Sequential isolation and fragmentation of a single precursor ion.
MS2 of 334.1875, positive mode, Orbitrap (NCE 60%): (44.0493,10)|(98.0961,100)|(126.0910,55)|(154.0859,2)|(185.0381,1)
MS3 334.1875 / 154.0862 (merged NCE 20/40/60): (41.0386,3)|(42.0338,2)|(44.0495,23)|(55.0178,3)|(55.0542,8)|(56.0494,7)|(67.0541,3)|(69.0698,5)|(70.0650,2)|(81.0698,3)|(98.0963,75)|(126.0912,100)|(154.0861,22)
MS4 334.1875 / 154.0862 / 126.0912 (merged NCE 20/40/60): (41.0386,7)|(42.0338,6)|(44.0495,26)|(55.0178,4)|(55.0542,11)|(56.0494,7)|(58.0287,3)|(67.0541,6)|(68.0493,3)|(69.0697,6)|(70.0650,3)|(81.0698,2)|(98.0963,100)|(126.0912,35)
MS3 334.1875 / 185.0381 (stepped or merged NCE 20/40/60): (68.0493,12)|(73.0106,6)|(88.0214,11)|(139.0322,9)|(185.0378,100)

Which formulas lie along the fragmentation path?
C16H24N5O3+, minus C8H12N4O gives C8H12NO2+, minus CO gives C7H12NO+
- Which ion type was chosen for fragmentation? [M+H]+
- Formula: C16H23N5O3
- SMILES: O=C(CN1CCCCCC1=O)NC1CCN(c2ncc[nH]c2=O)C1
